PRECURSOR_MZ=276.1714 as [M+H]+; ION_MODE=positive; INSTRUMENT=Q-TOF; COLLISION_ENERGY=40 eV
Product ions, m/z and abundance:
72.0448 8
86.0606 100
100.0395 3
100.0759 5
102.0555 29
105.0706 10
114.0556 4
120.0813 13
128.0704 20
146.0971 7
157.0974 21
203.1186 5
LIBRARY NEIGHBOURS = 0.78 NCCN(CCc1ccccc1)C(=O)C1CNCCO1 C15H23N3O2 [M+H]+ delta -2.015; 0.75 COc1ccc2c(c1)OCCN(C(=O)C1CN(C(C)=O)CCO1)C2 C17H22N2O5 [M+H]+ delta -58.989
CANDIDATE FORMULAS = C8H21N9S (+0.2 ppm), C15H21N3O2 (+2.7 ppm), C10H21F4N3O (+7.4 ppm), C8H18FN9O (+8.3 ppm); 9 CHNOPSFCl formulas within 10 ppm
FORMULA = C15H21N3O2
PRECURSOR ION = C15H22N3O2+
RDBE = 7
SMILES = O=C(C1CNCCO1)N1CCNCC1c1ccccc1
